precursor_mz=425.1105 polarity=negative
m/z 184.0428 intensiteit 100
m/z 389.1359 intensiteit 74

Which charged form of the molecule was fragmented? [M+Cl]-. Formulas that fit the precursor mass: C20H23FN2O3S (-0.6 ppm), C22H27ClO2S (-2.4 ppm), C11H24ClFN6O6 (-4.8 ppm); 67 CHNOPSFCl formulas within 5 ppm. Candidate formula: C20H23FN2O3S. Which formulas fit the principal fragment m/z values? 389.1359 C20H22FN2O3S-. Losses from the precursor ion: ClH (hydrogen chloride) to 389.1359. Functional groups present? lactam, sulfonamide, benzene ring, aryl fluoride. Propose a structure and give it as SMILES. Cc1ccc(S(=O)(=O)NCC2CC(=O)N(Cc3ccc(F)cc3)C2)c(C)c1. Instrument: Orbitrap ID-X. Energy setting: stepped or merged NCE 20/60.
